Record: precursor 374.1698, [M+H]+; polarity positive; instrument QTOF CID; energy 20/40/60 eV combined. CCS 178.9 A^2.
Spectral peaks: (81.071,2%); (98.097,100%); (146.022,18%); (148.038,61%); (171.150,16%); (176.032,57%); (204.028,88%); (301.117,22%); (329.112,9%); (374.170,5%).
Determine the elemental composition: C17H22F3N3O3. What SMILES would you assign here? CCNC(=O)C1(NC(=O)Cn2cccc(C(F)(F)F)c2=O)CCCCC1. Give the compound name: N-ethyl-1-{2-[2-oxo-3-(trifluoromethyl)-1,2-dihydropyridin-1-yl]acetamido}cyclohexane-1-carboxamide.
